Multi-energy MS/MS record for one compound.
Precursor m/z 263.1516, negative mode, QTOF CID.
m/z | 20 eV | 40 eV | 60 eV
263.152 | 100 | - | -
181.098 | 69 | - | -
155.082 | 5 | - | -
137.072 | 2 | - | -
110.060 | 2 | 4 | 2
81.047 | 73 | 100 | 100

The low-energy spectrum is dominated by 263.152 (C13H19N4O2-), the high-energy spectrum by 81.047 (C4H5N2-).
Question: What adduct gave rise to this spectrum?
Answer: [M-H]-
Question: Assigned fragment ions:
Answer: 181.098 C9H13N2O2-, 81.047 C4H5N2-
Question: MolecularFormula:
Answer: C13H20N4O2
Question: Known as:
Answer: (2S,4S)-4-methyl-N-[2-(4-methyl-1H-pyrazol-1-yl)ethyl]-6-oxopiperidine-2-carboxamide
Question: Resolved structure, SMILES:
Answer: Cc1cnn(CCNC(=O)C2CC(C)CC(=O)N2)c1
